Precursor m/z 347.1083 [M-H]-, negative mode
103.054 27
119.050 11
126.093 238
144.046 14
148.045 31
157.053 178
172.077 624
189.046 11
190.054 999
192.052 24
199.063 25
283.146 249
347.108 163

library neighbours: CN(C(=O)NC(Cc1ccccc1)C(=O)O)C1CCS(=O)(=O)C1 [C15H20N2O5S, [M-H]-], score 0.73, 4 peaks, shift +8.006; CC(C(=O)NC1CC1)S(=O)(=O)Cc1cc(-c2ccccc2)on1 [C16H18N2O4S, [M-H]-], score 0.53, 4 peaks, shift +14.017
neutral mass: 348.1144
formula: C17H20N2O4S
precursor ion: C17H19N2O4S-
groups: amide; sulfone; benzene ring
smiles: O=C(CS(=O)(=O)Cc1cc(-c2ccccc2)on1)NC1CCCC1
instrument: Bruker timsTOF Pro 2
collision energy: 20 eV
ccs: 181.1
